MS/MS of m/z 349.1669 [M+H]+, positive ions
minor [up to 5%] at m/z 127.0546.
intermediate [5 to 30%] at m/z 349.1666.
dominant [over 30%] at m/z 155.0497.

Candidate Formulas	C20H20N4O2 (+2.9 ppm), C12H27F3N4S2 (-9.5 ppm), C13H25N4O5P (+9.7 ppm); 60 CHNOPSFCl formulas within 10 ppm
Formula	C20H20N4O2
Fragments	155.0497 C11H7O+
Rdbe	13
Groups	amide, benzene ring, piperidine, pyrazole
Smiles	O=C(Nc1cn[nH]c1)C1CCN(C(=O)c2cccc3ccccc23)CC1
Instrument	Bruker timsTOF Pro 2
Collision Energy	20 eV
Ccs	189.7
